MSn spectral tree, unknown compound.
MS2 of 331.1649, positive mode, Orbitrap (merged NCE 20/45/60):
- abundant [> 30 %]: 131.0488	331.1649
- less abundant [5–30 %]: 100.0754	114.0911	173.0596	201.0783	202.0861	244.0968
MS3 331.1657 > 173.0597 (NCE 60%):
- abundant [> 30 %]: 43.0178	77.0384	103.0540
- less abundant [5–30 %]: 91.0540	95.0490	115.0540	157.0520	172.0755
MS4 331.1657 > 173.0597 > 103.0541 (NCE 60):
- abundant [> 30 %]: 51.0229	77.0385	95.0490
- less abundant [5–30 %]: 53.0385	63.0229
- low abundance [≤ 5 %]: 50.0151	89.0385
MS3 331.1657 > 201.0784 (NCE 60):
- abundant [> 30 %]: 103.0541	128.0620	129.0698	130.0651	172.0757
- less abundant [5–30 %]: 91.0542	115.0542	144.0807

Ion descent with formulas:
C18H23N2O4+ -(C7H14N2O2)-> C11H9O2+ -(C3H2O2)-> C8H7+
C18H23N2O4+ -(C6H12NO2)-> C12H11NO2+
What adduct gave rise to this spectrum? [M+H]+. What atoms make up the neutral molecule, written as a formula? C18H22N2O4. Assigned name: 4-Acetyl-3-hydroxy-1-(2-morpholin-4-yl-ethyl)-5-phenyl-1,5-dihydro-pyrrol-2-one. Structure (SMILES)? CC(=O)C1=C(O)C(=O)N(CCN2CCOCC2)C1c1ccccc1.
